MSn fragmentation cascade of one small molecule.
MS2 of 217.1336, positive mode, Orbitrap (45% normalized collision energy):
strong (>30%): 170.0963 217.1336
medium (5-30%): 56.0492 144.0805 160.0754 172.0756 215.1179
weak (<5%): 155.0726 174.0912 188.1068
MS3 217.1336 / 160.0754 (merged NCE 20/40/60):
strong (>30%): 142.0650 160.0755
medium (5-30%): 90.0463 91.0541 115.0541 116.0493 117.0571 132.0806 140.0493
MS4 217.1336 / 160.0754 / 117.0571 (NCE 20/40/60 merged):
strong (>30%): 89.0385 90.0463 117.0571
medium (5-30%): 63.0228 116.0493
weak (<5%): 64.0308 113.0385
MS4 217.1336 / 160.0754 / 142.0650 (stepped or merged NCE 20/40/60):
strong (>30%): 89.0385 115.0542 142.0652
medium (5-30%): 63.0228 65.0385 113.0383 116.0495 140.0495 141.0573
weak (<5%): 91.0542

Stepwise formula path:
C13H17N2O+, minus C3H7N gives C10H10NO+, minus C2H3O gives C8H7N+
C13H17N2O+, minus C3H7N gives C10H10NO+, minus H2O gives C10H8N+
Question: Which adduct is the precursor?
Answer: [M+H]+
Question: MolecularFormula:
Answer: C13H16N2O
Question: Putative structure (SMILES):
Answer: Cc1ccc2c(c1)C1(CCNCC1)C(=O)N2
